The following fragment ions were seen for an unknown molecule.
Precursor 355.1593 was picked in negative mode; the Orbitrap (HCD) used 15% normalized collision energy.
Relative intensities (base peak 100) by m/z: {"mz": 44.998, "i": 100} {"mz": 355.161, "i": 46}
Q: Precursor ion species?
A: [M+Cl]-
Q: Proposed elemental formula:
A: C18H25FN2O2
Q: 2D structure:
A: CC1(C)CC(NC(=O)NCC2(c3ccc(F)cc3)CC2)CCO1
